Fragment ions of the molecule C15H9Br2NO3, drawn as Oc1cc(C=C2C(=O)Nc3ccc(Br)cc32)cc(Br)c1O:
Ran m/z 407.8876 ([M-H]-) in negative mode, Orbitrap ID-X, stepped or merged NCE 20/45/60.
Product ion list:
strong (>30%): 78.9185 407.8861
medium (5-30%): 299.9655
weak (<5%): 204.0449 248.0347 271.9707 283.9708 327.9602
